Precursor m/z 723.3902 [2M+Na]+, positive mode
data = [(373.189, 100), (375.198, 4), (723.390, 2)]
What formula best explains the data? C22H26N2O2. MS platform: Bruker timsTOF Pro 2. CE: 20/40/60 eV combined. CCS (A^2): 284.9.
